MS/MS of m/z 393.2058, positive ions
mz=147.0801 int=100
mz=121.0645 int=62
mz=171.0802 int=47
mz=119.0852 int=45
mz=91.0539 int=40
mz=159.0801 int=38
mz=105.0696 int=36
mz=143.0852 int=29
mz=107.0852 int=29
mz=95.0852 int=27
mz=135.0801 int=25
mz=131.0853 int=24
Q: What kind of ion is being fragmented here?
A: [M+H]+
Q: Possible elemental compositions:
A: C15H26F2N6O4 (+0.4 ppm), C25H28O4 (-0.6 ppm), C22H29FO5 (-3.5 ppm), C14H31ClF2N4O4 (-4.2 ppm); 42 CHNOPSFCl formulas within 5 ppm
Q: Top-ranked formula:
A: C22H29FO5
Q: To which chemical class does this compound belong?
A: Hydroxysteroids
Q: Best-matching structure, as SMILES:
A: CC1CC2C3CCC4=CC(=O)C=CC4(C)C3(F)C(O)CC2(C)C1(O)C(=O)CO
Q: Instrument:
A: Orbitrap ID-X
Q: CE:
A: 60% (normalized)
